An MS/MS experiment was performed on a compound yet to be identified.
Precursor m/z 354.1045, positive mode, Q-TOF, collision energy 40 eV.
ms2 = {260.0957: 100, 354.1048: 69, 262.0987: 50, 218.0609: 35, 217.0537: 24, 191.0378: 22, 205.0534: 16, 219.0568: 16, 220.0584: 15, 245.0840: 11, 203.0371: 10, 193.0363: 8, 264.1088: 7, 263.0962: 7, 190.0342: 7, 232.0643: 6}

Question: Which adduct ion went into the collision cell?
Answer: [M+H]+
Question: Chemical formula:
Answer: C16H20ClN3O2S
Question: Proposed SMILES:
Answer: c1cc(N2CCC(NS(=O)(=O)CC)CC2)c2ccc(Cl)cc2n1
